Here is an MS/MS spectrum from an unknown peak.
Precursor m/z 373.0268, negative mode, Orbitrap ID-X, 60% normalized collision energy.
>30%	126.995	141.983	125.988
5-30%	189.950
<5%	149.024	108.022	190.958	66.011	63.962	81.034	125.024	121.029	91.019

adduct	[M-H]-
formula	C14H15ClN2O6S
smiles	C(=O)(O)COc1ccc(S(=O)(=O)Nc2c(C)noc2CC)cc1Cl
